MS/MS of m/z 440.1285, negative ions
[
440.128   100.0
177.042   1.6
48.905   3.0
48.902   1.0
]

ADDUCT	[M-H]-
CANDIDATE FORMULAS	C22H23N3O5S (-0.1 ppm), C16H22F3N3O8 (-0.3 ppm), C16H28ClN3O7S (+4.8 ppm); 116 CHNOPSFCl formulas within 5 ppm
FORMULA	C22H23N3O5S
PRECURSOR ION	C22H22N3O5S-
RDBE	13
SMILES	Cc1cc2c(cc1S(=O)(=O)N1CCCC1C(=O)N1CCc3ccccc31)OCC(=O)N2
NAME	7-{[2-(2,3-DIHYDRO-1H-INDOLE-1-CARBONYL)PYRROLIDIN-1-YL]SULFONYL}-6-METHYL-3,4-DIHYDRO-2H-1,4-BENZOXAZIN-3-ONE
INSTRUMENT	Orbitrap ID-X
COLLISION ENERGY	NCE 20
